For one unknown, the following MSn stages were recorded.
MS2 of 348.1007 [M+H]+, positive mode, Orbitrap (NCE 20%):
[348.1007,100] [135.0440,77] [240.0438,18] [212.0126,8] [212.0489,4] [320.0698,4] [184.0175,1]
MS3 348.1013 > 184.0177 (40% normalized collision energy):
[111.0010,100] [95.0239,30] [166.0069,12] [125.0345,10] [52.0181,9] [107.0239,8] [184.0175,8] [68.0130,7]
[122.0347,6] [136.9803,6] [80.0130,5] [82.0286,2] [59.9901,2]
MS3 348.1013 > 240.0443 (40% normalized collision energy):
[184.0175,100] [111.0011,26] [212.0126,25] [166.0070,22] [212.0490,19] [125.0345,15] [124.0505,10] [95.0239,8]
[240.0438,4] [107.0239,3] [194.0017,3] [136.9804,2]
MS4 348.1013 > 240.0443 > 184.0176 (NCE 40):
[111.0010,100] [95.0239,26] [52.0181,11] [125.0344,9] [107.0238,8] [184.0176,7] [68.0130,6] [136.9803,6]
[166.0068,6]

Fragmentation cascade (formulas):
C16H18N3O4S+ -(C10H12O2)-> C6H6N3O2S+
C16H18N3O4S+ -(C7H8O)-> C9H10N3O3S+ -(C3H4O)-> C6H6N3O2S+
What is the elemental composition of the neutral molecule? C16H17N3O4S
Compound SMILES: CCOC(=O)c1cnc(SCC(=O)c2ccc(OC)cc2)nc1N
